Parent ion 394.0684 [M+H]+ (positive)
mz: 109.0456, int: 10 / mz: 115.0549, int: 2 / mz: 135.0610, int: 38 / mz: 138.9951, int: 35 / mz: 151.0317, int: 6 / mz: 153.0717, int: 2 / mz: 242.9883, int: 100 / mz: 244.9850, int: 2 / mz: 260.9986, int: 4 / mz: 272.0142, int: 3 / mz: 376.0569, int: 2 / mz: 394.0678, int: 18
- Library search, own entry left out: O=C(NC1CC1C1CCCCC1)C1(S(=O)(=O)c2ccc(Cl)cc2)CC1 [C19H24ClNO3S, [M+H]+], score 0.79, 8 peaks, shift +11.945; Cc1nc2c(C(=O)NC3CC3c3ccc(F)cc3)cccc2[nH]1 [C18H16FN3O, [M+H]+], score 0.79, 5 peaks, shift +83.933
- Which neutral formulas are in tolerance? C11H19Cl2F2N5O2S (+1.7 ppm), C19H17ClFNO3S (+2.4 ppm), C10H18F6NO4PS (+3.3 ppm), C19H11F4NO4 (-3.3 ppm); 190 CHNOPSFCl formulas within 10 ppm
- Proposed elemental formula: C19H17ClFNO3S
- Which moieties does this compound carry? amide, sulfone, benzene ring, aryl fluoride, aryl chloride
- Structure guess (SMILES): O=C(NC1CC1c1ccc(F)cc1)C1(S(=O)(=O)c2ccc(Cl)cc2)CC1
- Instrument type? Bruker timsTOF Pro 2
- CE: 20 eV
- Collision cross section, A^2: 192.5
